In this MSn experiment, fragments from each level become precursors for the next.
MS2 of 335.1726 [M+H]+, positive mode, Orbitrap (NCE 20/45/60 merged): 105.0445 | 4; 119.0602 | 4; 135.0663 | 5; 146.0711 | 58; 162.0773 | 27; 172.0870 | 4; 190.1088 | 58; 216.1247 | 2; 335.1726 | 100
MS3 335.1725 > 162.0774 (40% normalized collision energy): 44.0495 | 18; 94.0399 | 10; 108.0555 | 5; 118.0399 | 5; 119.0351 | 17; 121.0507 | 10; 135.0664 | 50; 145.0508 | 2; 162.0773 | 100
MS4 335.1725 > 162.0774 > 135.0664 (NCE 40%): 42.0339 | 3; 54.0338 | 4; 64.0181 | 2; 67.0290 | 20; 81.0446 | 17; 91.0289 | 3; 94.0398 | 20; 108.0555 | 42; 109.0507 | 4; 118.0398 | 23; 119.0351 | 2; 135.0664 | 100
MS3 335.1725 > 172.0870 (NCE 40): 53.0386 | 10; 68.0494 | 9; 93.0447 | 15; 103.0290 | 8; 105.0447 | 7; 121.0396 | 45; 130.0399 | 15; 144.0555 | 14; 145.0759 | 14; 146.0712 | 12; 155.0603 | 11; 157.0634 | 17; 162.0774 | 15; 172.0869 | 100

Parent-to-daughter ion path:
C17H19N8+ -(C10H11N3)-> C7H8N5+ -(CHN)-> C6H7N4+
C17H19N8+ -(C7H9N5)-> C10H10N3+
{"formula": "C17H18N8", "smiles": "CCn1cnc2c(N3CCN(c4ncccc4C#N)CC3)ncnc21"}
